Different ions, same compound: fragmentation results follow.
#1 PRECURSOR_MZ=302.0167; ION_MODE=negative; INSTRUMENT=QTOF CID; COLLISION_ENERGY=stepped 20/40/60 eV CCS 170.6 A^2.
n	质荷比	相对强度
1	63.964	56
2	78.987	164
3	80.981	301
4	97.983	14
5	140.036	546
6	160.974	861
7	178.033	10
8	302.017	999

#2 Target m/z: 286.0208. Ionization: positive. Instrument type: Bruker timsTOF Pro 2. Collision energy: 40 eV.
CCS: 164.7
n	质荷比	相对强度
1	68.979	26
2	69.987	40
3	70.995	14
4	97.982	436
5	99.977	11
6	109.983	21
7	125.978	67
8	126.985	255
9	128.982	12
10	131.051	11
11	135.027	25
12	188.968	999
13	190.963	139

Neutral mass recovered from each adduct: 303.0240 from 302.0167 as [M-H]-; 303.0241 from 286.0208 as [M+H-H2O]+.
Determine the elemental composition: C11H13NO5S2. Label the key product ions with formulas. from the [M+H-H2O]+ precursor, 188.968 C6H5O3S2+. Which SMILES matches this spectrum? CS(=O)(=O)c1ccc(C(=O)NCC2(C(=O)O)CC2)s1.
